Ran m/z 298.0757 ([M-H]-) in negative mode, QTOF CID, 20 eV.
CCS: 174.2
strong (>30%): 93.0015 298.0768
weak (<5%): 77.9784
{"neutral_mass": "299.0827", "formula": "C13H17NO5S", "fragments": "93.0015 C2H5O2S-, 77.9784 CH2O2S-", "smiles": "CC(NC(=O)CS(C)(=O)=O)c1ccc2c(c1)OCCO2"}
